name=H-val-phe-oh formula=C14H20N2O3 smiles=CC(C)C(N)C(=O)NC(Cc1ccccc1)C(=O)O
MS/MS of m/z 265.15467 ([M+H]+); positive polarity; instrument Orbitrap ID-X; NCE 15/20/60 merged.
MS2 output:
(55.05408; 0.34)(C4H7+) (57.05717; 0.02)(C3H7N+) (72.08059; 1.00)(C4H10N+) (103.05399; 0.02)(C8H7+) (120.08066; 0.15)(C8H10N+) (166.08638; 0.25)(C9H12NO2+) (219.14961; 0.02)(C13H19N2O+) (265.15494; 0.13)(C14H21N2O3+)
